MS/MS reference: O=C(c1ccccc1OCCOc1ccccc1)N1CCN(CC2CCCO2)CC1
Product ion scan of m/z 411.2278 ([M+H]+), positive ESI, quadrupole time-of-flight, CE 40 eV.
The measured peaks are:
95.050,1.00 119.050,0.81 91.054,0.31 123.045,0.18 147.044,0.16
241.087,0.16 121.029,0.11 77.039,0.10 121.065,0.09 107.050,0.07
223.075,0.04 93.070,0.02 368.186,0.02 169.134,0.02
Collision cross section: 196.5
